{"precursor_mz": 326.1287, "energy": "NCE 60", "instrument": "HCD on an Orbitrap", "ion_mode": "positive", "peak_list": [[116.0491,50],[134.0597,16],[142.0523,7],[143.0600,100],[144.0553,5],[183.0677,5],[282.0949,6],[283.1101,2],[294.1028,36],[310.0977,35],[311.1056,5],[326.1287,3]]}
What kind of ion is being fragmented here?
[M+H]+
Enter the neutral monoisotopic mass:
325.1215
Identify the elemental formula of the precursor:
C21H16N3O+
Peak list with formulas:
311.1056 C20H13N3O+; 310.0977 C20H12N3O+; 294.1028 C20H12N3+
Identify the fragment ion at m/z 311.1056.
C20H13N3O+
Neutral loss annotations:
CH3 (a methyl radical) to 311.1056, CH4O (methanol) to 294.1028
Give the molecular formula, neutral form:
C21H15N3O
Count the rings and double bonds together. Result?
16
functional_groups:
methoxy; benzene ring; pyridine
SMILES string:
COc1ccc2ccccc2c1-c1nnc2ccc3ccccc3n12
Molecule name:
1-(2-methoxynaphthalen-1-yl)-[1,2,4]triazolo[4,3-a]quinoline
